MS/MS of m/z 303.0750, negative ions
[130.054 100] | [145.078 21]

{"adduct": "[M-H]-", "formula": "C14H16N4S2", "smiles": "CCc1ccc(Nc2nnc(SCCCC#N)s2)cc1", "instrument": "Bruker timsTOF Pro 2", "collision_energy": "60 eV", "ccs": "178.0"}
